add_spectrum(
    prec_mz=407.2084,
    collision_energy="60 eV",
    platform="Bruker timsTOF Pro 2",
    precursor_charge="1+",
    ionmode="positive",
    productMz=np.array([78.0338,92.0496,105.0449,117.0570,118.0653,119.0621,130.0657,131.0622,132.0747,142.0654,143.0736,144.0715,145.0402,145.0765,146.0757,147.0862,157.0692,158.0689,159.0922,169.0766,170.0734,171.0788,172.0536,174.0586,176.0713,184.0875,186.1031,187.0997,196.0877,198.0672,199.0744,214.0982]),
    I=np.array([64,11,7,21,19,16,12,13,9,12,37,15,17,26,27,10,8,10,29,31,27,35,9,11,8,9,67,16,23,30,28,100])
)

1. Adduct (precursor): [M+H]+
2. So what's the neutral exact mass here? 406.2005
3. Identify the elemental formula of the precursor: C23H27N4O3+
4. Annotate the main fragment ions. 214.0982 C12H12N3O+; 186.1031 C11H12N3+; 78.0338 C5H4N+
5. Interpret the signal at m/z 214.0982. C12H12N3O+
6. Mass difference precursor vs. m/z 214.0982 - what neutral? C11H15NO2
7. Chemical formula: C23H26N4O3
8. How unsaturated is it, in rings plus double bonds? 13
9. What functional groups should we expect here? amide; methoxy; benzene ring; pyridine; pyrazole
10. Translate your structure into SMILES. COc1cc2c(cc1OC)CN(C(=O)c1cnn(-c3ccccn3)c1C(C)C)CC2
